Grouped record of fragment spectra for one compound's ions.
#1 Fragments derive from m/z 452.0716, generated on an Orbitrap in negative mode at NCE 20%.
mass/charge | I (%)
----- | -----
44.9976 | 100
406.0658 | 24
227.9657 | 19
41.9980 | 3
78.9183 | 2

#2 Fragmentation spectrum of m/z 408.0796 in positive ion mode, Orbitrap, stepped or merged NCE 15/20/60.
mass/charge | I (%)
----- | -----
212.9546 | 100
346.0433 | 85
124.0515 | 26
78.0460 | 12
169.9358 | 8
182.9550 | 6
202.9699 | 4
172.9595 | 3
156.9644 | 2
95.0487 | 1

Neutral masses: 407.0734 from 452.0716 as [M+HCOO]-, 407.0723 from 408.0796 as [M+H]+.
Question: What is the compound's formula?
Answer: C19H22BrNO4
Question: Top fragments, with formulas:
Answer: from the [M+H]+ precursor, 346.0433 C17H17BrNO2+, 212.9546 C8H6BrO2+, 172.9595 C6H6BrO+, 169.9358 C6H3BrO+, 78.0460 C6H6+
Question: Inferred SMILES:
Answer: COc1ccc(Br)c(C(=O)NCC(OCCO)c2ccc(C)cc2)c1
